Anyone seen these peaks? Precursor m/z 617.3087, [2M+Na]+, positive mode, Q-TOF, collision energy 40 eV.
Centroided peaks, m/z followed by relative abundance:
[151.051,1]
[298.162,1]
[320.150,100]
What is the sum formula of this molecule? C16H19N5O.
